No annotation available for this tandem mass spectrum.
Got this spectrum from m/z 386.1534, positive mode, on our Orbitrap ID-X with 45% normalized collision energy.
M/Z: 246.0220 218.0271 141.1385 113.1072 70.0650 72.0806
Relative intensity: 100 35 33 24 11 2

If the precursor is [M+H]+, then M = 386.1534 - 1.0073 = 385.1461 Da.
Within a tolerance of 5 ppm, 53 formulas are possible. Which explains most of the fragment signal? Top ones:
C14H22F3N3O6 +0.1 ppm, 100%
C20H23N3O3S +0.3 ppm, 100%
C12H19N9O6 +0.8 ppm, 100%
The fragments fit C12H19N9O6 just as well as C20H23N3O3S, but the true formula is C20H23N3O3S (+0.3 ppm, RDBE 11).
Sub-formulas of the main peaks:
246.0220 C12H8NO3S+, loss of C8H16N2
218.0271 C11H8NO2S+, loss of C9H16N2O
141.1385 C8H17N2+, loss of C12H7NO3S
113.1072 C6H13N2+, loss of C14H11NO3S
70.0650 C4H8N+, loss of C16H16N2O3S; pyrrolinium (proline/pyrrolidine immonium)
Matched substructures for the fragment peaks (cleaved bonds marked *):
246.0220 *C(=O)Cc1csc(-c2ccc3c(c2)OCO3)n1
218.0271 *Cc1csc(-c2ccc3c(c2)OCO3)n1
141.1385 *N1CCC(N2CCCC2)C1
70.0650 *N1CCCC1
Candidate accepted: O=C(Cc1csc(-c2ccc3c(c2)OCO3)n1)N1CCC(N2CCCC2)C1, C20H23N3O3S.
